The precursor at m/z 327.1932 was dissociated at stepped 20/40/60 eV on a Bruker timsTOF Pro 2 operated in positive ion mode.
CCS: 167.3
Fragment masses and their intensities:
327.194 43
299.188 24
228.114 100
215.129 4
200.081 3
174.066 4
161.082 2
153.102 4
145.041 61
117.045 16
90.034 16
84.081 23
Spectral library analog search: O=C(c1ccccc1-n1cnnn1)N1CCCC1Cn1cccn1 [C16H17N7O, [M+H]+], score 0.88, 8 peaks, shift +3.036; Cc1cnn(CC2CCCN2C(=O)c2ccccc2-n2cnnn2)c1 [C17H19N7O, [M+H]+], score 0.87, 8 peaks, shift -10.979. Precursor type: [M+H]+. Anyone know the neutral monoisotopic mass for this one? 326.1855. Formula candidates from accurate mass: C14H31FN2OS2 (-0.8 ppm), C17H22N6O (+1.3 ppm), C22H24F2 (+4.0 ppm), C19H28F2S (-6.3 ppm); 33 CHNOPSFCl formulas within 10 ppm. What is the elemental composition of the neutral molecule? C17H22N6O. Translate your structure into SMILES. c1nnnn1-c1ccccc1C(=O)N1CCCC(N2CCCC2)C1.
